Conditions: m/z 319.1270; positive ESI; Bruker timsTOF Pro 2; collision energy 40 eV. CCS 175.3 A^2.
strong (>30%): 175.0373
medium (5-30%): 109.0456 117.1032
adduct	[M+H]+
neutral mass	318.1191
formula	C14H17F3N2O3
fragments	175.0373 C8H6F3O+; 117.1032 C5H13N2O+
smiles	O(c1ccc(CC(=O)NCC(=O)NC(C)C)cc1)C(F)(F)F
